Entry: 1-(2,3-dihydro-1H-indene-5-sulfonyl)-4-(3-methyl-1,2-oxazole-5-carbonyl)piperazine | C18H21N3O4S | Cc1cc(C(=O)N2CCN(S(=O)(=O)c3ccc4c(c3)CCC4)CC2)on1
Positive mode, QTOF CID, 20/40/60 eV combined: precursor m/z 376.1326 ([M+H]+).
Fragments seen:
84.068  0.075 = C4H8N2+,
91.055  0.228 = C7H7+,
115.055  0.493 = C9H7+,
117.070  1.000 = C9H9+,
145.076  0.078 = C9H9N2+,
181.032  0.377 = C9H9O2S+,
194.093  0.268 = C9H12N3O2+,
376.133  0.393 = C18H22N3O4S+
